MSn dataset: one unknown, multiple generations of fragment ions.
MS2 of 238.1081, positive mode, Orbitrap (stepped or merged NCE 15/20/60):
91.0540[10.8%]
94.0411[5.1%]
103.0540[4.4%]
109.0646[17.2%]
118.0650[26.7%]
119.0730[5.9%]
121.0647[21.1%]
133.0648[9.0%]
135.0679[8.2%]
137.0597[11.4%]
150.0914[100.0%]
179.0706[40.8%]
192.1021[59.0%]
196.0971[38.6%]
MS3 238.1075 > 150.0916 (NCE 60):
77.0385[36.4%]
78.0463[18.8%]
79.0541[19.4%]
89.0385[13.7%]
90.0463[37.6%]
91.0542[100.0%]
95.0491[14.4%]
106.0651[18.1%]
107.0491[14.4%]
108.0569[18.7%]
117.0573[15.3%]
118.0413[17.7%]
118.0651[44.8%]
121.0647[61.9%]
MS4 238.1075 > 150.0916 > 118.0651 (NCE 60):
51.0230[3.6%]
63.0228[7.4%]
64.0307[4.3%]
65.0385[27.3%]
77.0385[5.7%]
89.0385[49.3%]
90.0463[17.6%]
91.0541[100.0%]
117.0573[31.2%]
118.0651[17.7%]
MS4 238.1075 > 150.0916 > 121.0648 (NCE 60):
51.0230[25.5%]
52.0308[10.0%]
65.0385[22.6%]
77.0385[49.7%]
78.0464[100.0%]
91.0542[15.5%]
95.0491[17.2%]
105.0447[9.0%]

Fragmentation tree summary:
C12H16NO4+ -(C3H4O3)-> C9H12NO+ -(CH4O)-> C8H8N+
C12H16NO4+ -(C3H4O3)-> C9H12NO+ -(CH3N)-> C8H9O+
- Which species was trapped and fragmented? [M+H]+
- Neutral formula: C12H15NO4
- Class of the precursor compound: Organic acids and derivatives > Carboxylic acids and derivatives > Amino acids, peptides, and analogues
- Candidate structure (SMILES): COc1ccc(CC(NC(C)=O)C(=O)O)cc1
- Molecule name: 2-acetamido-3-(4-methoxyphenyl)propanoic Acid
